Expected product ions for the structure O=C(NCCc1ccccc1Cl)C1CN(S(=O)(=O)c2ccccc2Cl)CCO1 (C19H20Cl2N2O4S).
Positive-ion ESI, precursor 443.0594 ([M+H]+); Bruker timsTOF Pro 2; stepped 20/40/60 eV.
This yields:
84.0456 = 0.23 [C4H6NO+] | 103.0553 = 0.06 [C8H7+] | 111.0004 = 0.07 | 114.0558 = 0.04 [C5H8NO2+] | 139.0320 = 0.33 | 156.0584 = 0.17 [C8H11ClN+] | 158.9674 = 0.05 [C6H4ClOS+] | 174.9623 = 0.03 [C6H4ClO2S+] |
260.0155 = 0.15 | 443.0610 = 1.00 [C19H21Cl2N2O4S+]
